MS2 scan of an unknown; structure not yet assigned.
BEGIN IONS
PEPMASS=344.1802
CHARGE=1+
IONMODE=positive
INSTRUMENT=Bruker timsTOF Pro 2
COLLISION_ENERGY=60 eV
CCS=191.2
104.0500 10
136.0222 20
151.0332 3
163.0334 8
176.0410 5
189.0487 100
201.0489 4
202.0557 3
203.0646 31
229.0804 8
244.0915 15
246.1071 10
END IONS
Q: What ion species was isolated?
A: [M+H]+
Q: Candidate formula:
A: C19H25N3OS
Q: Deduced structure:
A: CC(C)(C)CC(=O)N1CCC(c2nc(-c3ccncc3)cs2)CC1
